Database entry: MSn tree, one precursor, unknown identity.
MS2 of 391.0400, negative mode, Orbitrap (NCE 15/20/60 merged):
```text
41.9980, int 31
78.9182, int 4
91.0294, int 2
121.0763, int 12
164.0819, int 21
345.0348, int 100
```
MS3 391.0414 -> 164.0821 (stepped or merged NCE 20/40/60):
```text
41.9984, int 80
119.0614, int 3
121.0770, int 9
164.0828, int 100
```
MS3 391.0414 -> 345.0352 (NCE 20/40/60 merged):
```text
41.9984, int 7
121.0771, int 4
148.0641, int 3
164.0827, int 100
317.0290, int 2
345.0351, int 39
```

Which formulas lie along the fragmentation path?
C16H16BrN4O3- -(C8H6BrNO2)-> C8H10N3O-
C16H16BrN4O3- -(CH2O2)-> C15H14BrN4O-
- Determine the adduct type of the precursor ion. [M+HCOO]-
- Molecular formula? C15H15BrN4O
- Can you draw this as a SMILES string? O=C(NN=Cc1ccc(Br)cc1)c1n[nH]c2c1CCCC2
